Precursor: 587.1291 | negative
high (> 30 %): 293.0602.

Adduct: [2M-H]-
Formula: C13H14N2O4S
Fragments: 293.0602 C13H13N2O4S-
Instrument: Bruker timsTOF Pro 2
Collision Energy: 20 eV
Ccs: 229.5
